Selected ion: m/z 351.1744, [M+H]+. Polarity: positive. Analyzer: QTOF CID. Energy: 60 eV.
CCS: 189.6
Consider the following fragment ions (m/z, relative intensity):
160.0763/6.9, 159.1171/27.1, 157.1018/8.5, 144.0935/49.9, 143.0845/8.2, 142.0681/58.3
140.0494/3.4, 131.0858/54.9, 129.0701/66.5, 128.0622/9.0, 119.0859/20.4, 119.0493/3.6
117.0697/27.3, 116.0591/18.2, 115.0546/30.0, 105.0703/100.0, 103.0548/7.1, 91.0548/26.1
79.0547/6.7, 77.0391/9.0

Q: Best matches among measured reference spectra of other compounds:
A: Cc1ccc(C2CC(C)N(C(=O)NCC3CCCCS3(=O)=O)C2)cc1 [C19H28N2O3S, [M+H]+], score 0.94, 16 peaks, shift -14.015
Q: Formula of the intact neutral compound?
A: C18H26N2O3S
Q: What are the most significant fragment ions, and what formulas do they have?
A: 159.1171 C12H15+, 144.0935 C11H12+, 131.0858 C10H11+, 129.0701 C10H9+, 117.0697 C9H9+, 115.0546 C9H7+, 105.0703 C8H9+, 91.0548 C7H7+
Q: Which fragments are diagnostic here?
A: 91.0548 = benzyl/tropylium, 77.0391 = phenyl
Q: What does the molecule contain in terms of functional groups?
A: sulfone; urea; benzene ring; pyrrolidine
Q: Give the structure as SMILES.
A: Cc1ccc(C2CC(C)N(C(=O)N(C)C3CCS(=O)(=O)C3)C2)cc1
